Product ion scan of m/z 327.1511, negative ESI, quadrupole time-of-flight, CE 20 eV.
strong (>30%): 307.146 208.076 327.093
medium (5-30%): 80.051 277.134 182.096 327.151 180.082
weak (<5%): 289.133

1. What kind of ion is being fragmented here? [M-H]-
2. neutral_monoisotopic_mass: 328.1587
3. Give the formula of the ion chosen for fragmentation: C19H20FN2O2-
4. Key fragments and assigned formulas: 307.146 C19H19N2O2-, 277.134 C18H17N2O-, 208.076 C14H10NO-, 182.096 C13H12N-, 80.051 C5H6N-
5. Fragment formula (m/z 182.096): C13H12N-
6. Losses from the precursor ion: FH (hydrogen fluoride) to 307.146
7. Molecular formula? C19H21FN2O2
8. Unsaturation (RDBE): 10
9. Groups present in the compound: alcohol; urea; benzene ring; pyrrolidine
10. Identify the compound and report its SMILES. c1ccc2ccc(C3CC3NC(=O)N3CCC(F)(CO)C3)cc2c1
